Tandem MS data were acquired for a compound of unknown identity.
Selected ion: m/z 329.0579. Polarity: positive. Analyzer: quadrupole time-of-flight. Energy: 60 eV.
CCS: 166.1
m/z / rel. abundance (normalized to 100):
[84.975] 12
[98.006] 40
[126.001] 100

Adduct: [M+H]+
Formula: C14H11F3N2O2S
Groups: amide; benzene ring; thiazole; trifluoromethyl
Smiles: Cc1nc(C(=O)N2CCOc3ccc(C(F)(F)F)cc32)cs1
